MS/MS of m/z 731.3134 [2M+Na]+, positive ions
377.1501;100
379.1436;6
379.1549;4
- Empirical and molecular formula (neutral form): C17H26N2O4S
- Which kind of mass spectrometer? Bruker timsTOF Pro 2
- CE: 40 eV
- Collision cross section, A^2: 262.4
